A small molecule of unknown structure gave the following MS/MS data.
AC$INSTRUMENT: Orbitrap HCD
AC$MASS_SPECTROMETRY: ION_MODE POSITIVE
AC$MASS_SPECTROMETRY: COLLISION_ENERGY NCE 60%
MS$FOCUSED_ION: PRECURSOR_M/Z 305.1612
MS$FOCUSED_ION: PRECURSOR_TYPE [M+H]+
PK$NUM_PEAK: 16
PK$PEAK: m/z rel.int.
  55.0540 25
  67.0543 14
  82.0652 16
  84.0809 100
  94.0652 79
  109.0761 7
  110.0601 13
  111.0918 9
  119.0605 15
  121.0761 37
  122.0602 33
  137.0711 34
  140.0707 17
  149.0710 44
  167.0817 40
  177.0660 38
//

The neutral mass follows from [M+H]+ as 305.1612 - 1.0073 = 304.1539 Da.
12 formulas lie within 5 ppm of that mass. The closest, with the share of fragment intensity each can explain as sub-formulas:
C15H20N4O3 +1.3 ppm, 100%
C12H21FN4O4 -2.5 ppm, 81%
C10H21ClN8O +4.1 ppm, 71%
C13H25N2O4P -4.2 ppm, 81%
C9H21N8O2P +4.7 ppm, 93%
Assigned: C15H20N4O3; ppm error +1.3; rings + double bonds 8.
Fragment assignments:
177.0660 C9H9N2O2+, loss of C6H12N2O
167.0817 C8H11N2O2+, loss of C7H10N2O
149.0710 C8H9N2O+, loss of C7H12N2O2
137.0711 C7H9N2O+, loss of C8H12N2O2
122.0602 C7H8NO+, loss of C8H13N3O2
121.0761 C7H9N2+, loss of C8H12N2O3
94.0652 C6H8N+, loss of C9H13N3O3
84.0809 C5H10N+, loss of C10H11N3O3; tetrahydropyridinium (piperidine type)
55.0540 C4H7+, loss of C11H14N4O3
Substructures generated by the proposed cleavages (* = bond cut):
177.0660 *C(=O)Cn1cnc2c(c1=O)CCC2
167.0817 *CC(=O)N1CCCCC1C(N)=O
149.0710 *Cn1cnc2c(c1=O)CCC2
137.0711 *n1cnc2c(c1=O)CCC2
Assigned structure NC(=O)C1CCCCN1C(=O)Cn1cnc2c(c1=O)CCC2; molecular formula C15H20N4O3.
